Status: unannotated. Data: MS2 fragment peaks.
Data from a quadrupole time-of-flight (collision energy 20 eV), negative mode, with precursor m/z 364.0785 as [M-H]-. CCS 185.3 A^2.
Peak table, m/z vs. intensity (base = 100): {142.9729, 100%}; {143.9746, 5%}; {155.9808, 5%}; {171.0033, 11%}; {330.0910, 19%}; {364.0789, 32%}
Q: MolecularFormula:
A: C18H20ClNO3S
Q: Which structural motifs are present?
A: amide; methoxy; thioether; benzene ring; aryl chloride
Q: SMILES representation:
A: COc1ccc(CNC(=O)C(C)Sc2ccc(Cl)cc2)cc1OC
